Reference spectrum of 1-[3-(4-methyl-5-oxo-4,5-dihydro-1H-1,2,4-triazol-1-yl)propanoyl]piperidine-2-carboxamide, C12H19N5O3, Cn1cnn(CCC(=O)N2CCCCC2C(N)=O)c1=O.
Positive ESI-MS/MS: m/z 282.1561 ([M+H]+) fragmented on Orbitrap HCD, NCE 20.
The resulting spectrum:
strong (>30%): 154.061 166.086
medium (5-30%): 138.091 237.135 265.129
